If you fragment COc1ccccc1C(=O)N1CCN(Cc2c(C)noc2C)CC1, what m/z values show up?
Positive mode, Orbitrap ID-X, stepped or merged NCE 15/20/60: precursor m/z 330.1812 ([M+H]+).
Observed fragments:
# above 30% of base peak
135.044, 221.128, 68.049
# 5-30%
110.060, 330.182, 95.049
# below 5%
79.054, 105.044, 43.018
